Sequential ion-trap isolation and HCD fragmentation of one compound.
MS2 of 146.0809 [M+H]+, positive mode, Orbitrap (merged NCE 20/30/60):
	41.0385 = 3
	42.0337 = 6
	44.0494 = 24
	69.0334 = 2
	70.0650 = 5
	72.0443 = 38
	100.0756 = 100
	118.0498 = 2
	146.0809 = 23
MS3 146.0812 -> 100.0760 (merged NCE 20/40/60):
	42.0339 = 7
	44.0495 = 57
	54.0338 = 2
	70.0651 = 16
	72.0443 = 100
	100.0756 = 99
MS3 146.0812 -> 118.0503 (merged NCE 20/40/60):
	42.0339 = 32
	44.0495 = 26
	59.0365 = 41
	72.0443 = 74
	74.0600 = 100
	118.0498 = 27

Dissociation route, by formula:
C6H12NO3+ -(CH2O2)-> C5H10NO+
C6H12NO3+ -(C2H4)-> C4H8NO3+
Question: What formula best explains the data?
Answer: C6H11NO3
Question: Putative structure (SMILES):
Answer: CNC1(C(=O)O)CCOC1
